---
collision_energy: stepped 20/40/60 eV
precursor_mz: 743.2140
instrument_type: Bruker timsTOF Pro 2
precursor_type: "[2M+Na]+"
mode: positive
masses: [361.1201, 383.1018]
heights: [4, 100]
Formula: C18H17FN2O5. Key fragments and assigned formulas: 383.1018 C18H17FN2NaO5+.
